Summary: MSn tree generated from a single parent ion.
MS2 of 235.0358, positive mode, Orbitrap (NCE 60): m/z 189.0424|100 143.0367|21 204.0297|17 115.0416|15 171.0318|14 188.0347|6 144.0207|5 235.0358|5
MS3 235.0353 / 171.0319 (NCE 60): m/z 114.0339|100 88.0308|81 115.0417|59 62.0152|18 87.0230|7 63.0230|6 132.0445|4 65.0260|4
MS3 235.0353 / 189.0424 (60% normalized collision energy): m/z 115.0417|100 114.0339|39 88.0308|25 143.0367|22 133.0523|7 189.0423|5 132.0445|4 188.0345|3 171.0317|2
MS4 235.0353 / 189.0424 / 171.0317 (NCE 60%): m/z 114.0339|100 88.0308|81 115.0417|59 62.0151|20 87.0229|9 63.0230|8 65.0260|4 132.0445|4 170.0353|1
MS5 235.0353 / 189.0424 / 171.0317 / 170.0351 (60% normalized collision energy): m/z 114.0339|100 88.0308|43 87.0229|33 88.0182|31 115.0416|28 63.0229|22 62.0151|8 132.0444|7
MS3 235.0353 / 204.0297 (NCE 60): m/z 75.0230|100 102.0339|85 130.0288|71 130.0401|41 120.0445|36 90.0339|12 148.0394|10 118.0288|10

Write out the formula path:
C10H7N2O5+, minus H2NO3 gives C10H5NO2+
C10H7N2O5+, minus NO2 gives C10H7NO3+, minus H2O gives C10H5NO2+
C10H7N2O5+, minus HNO gives C10H6NO4+
Which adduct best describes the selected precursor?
[M+H]+
Formula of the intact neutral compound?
C10H6N2O5
Annotated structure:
O=C(O)c1c[nH]c2c([N+](=O)[O-])cccc2c1=O
